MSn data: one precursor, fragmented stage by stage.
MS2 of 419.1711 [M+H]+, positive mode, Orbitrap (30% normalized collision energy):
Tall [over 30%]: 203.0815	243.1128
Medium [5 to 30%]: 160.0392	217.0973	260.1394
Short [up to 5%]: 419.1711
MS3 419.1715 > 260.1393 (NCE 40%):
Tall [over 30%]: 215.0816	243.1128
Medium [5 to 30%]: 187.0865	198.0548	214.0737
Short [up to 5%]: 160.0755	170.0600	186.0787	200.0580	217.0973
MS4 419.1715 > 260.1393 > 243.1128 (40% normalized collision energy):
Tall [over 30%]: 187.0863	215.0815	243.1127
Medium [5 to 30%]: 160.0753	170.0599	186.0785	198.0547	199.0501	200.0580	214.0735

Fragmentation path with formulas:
C23H23N4O4+ -(C9H5NO2)-> C14H18N3O2+ -(H3N)-> C14H15N2O2+
Q: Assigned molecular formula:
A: C23H22N4O4
Q: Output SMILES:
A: CCOc1ccc(-c2ccc(=O)n(CCNC(=O)Cc3noc4ccccc34)n2)cc1
